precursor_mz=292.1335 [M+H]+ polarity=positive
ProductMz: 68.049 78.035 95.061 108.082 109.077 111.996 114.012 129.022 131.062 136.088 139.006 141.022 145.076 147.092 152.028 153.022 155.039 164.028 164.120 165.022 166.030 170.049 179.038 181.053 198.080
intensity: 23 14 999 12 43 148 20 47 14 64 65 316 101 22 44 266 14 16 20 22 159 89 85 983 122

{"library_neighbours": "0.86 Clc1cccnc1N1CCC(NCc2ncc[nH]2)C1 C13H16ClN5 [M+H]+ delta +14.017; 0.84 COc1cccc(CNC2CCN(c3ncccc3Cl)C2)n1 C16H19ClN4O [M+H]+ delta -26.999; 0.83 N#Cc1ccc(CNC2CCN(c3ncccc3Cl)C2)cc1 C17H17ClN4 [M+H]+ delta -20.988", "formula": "C14H18ClN5", "fragments": "181.053 C9H10ClN2+, 166.030 C8H7ClN2+, 153.022 C7H6ClN2+, 141.022 C6H6ClN2+, 95.061 C5H7N2+", "smiles": "Cc1c[nH]nc1CNC1CCN(c2ncccc2Cl)C1", "instrument": "Bruker timsTOF Pro 2", "collision_energy": "40 eV", "ccs": "167.1"}
